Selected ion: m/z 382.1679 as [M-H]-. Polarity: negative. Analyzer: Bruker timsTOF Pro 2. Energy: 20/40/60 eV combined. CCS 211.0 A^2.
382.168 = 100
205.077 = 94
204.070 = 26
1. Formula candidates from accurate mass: C23H21N5O (+1.5 ppm), C13H27F5N3O2P (-2.4 ppm), C16H31Cl2N3O3 (+2.4 ppm), C14H27ClF5N3O (-2.9 ppm); 64 CHNOPSFCl formulas within 10 ppm
2. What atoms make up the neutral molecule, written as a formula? C23H21N5O
3. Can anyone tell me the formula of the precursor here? C23H20N5O-
4. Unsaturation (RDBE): 16
5. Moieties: amide; benzene ring; pyridine; pyrazole
6. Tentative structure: C(=O)(NCc1cc(C2CC2)nn1C)c1cc(-c2ccncc2)nc2ccccc12
7. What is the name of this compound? N-[(3-cyclopropyl-1-methyl-1H-pyrazol-5-yl)methyl]-2-(pyridin-4-yl)quinoline-4-carboxamide
